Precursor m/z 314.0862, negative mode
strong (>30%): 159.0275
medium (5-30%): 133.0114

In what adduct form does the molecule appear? [M-H]-. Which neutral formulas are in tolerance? C11H23Cl2N3OS (-1.3 ppm), C17H17NO3S (+1.8 ppm), C13H17NO8 (-6.2 ppm), C9H13F4N5O3 (-6.3 ppm), C13H19ClN3O2P (+10.0 ppm); 50 CHNOPSFCl formulas within 10 ppm. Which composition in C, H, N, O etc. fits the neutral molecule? C17H17NO3S. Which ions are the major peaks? 159.0275 C10H7S-. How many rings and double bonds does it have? 10. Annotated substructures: carboxylic acid, amide, benzene ring, pyrrolidine, thiophene. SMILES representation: CC1(C(=O)O)CCN(C(=O)c2sccc2-c2ccccc2)C1. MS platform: Bruker timsTOF Pro 2. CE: 40 eV. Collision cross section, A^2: 184.8.
